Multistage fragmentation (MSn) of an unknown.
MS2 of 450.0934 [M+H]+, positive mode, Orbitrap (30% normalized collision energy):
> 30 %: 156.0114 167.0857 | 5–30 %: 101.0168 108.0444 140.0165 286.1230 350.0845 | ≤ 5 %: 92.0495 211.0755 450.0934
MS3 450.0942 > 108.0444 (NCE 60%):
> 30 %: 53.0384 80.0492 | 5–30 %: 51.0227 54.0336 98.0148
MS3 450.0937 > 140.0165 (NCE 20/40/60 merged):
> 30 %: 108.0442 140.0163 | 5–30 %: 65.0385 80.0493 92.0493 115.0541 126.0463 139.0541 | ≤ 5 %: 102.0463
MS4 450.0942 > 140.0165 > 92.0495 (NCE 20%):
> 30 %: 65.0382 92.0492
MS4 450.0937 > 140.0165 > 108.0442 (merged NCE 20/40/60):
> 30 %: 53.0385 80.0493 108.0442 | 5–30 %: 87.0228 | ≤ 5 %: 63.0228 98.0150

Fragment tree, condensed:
C23H20N3O3S2+ -(C17H14N2O2S)-> C6H6NOS+ -(OS)-> C6H6N+
C23H20N3O3S2+ -(C17H14N2O2S)-> C6H6NOS+ -(S)-> C6H6NO+
formula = C23H19N3O3S2
smiles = O=C(Nc1ccc(S(=O)(=O)Nc2nccs2)cc1)C(c1ccccc1)c1ccccc1
